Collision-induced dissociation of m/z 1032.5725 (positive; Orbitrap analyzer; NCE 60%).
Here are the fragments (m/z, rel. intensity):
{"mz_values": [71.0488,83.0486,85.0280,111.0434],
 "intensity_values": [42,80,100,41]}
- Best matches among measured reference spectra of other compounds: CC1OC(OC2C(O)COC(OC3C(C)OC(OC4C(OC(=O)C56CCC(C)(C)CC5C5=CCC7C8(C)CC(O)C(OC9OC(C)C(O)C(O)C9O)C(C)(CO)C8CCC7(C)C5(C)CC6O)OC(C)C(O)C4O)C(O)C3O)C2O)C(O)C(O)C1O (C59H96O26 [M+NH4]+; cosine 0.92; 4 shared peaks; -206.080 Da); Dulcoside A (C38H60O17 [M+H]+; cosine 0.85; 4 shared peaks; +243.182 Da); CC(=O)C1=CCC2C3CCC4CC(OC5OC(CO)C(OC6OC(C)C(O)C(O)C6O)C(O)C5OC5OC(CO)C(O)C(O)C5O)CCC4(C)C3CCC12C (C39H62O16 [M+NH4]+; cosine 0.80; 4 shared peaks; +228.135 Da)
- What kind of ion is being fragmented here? [M+NH4]+
- Mass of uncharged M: 1014.5399
- Identify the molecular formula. C51H82O20
- Can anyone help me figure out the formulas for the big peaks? 85.0280 C4H5O2+, 83.0486 C5H7O+, 71.0488 C4H7O+
- Is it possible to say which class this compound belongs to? Lipids and lipid-like molecules > Steroids and steroid derivatives
- Biosynthetic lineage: Terpenoids > Steroids
- In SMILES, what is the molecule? CC1CCC2(OC1)OC1CC3C4CC=C5CC(OC6OC(CO)C(OC7OC(C)C(OC8OC(C)C(O)C(O)C8O)C(O)C7O)C(O)C6OC6OC(C)C(O)C(O)C6O)CCC5(C)C4CCC3(C)C1C2C
- Compound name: Formosanin C
- Known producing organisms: Paris polyphylla, Trachycarpus wagnerianus, Trachycarpus fortunei and 2 more
